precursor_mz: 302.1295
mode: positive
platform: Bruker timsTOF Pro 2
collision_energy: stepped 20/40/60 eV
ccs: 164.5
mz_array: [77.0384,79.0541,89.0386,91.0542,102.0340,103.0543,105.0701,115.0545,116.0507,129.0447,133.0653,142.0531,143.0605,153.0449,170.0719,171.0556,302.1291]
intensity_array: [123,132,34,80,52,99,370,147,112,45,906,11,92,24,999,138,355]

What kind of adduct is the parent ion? [M+H-H2O]+. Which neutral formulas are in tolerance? C19H17N3O2 (+2.2 ppm), C9H18FN9OS (-3.5 ppm), C14H17F4N3O (+6.3 ppm), C13H22ClN3O4 (+9.1 ppm); 43 CHNOPSFCl formulas within 10 ppm. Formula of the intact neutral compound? C19H17N3O2. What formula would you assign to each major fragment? 171.0556 C10H7N2O+; 170.0719 C10H8N3+; 133.0653 C9H9O+; 115.0545 C9H7+; 105.0701 C8H9+. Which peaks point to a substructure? 91.0542 = benzyl/tropylium, 77.0384 = phenyl. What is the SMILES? O=C(NC1c2ccccc2CC1O)c1ccccc1-n1cccn1.
